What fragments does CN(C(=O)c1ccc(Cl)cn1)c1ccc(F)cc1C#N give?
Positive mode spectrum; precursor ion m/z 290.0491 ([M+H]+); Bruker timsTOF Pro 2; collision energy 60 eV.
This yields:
**BIG PEAKS, above 30% of base peak** 111.9952 [C5H3ClN+]	76.0186 [C5H2N+]
**MID-SIZE PEAKS, 5-30%** 84.9844	75.0108 [C5HN+]
